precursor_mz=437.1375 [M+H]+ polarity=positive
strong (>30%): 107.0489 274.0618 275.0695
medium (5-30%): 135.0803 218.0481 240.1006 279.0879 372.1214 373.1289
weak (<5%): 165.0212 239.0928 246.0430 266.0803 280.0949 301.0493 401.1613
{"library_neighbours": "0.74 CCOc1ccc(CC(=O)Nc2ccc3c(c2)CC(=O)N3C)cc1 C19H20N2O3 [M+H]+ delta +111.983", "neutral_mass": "436.1302", "formula": "C23H21ClN4O3", "fragments": "279.0879 C15H11N4O2+, 275.0695 C13H12ClN4O+, 107.0489 C7H7O+", "smiles": "CCOc1ccc(CC(=O)Nc2cc(-c3cn4nc(OC)ccc4n3)ccc2Cl)cc1", "instrument": "Orbitrap ID-X", "collision_energy": "60% (normalized)"}
